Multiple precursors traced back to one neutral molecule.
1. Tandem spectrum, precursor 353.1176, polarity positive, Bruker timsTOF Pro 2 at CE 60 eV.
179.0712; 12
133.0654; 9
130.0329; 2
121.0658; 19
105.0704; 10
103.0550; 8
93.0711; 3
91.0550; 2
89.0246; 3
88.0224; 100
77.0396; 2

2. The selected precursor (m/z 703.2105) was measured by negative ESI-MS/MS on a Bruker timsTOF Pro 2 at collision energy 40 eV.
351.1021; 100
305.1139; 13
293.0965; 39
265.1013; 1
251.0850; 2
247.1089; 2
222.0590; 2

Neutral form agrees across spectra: 352.1103 from 353.1176 as [M+H]+; 352.1089 from 703.2105 as [2M-H]-.
FORMULA: C16H20N2O5S
FRAGMENTS: from the [2M-H]- precursor, 351.1021 C16H19N2O5S-, 293.0965 C14H17N2O3S-
SMILES: CC(=O)N1CSCC1C(=O)NCCc1ccc(OCC(=O)O)cc1
